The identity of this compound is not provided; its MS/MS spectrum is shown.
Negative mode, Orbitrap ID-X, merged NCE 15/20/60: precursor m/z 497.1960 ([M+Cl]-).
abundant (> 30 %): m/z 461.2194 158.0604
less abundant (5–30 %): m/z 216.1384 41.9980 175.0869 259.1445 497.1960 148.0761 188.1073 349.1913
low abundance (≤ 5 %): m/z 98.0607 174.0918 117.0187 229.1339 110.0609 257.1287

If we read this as [M+Cl]-, the neutral should be 497.1960 - 34.9694 = 462.2266 Da.
Within 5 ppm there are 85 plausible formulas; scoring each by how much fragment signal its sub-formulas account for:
C26H30N4O4 -0.2 ppm, 100%
C16H28F2N10O4 +0.6 ppm, 100%
C20H31N8O3P +2.0 ppm, 100%
C21H30F4N4O3 +2.6 ppm, 100%
Rather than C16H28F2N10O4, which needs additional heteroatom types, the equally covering C26H30N4O4 is selected (-0.2 ppm, RDBE 14).
Top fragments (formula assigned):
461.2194 C26H29N4O4-, loss of hydrogen chloride (ClH)
349.1913 C22H25N2O2-, loss of C4H5ClN2O2
259.1445 C15H19N2O2-, loss of C11H11ClN2O2
216.1384 C14H18NO-, loss of C12H12ClN3O3
188.1073 C12H14NO-, loss of C14H16ClN3O3
175.0869 C10H11N2O-, loss of C16H19ClN2O3
158.0604 C10H8NO-, loss of C16H22ClN3O3
148.0761 C9H10NO-, loss of C17H20ClN3O3
41.9980 CNO-, loss of C25H30ClN3O3; cyanate
Pieces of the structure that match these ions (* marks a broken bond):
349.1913 *c1cccc(CNC(=O)C2CCCN(C(=O)c3cc(C)cc(C)c3)C2)c1
259.1445 *NC(=O)C1CCCN(C(=O)c2cc(C)cc(C)c2)C1
216.1384 *C1CCCN(C(=O)c2cc(C)cc(C)c2)C1
148.0761 *N(*)C(=O)c1cc(C)cc(C)c1
What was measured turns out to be Cc1cc(C)cc(C(=O)N2CCCC(C(=O)NCc3cccc(C4(C)NC(=O)NC4=O)c3)C2)c1, i.e. C26H30N4O4.
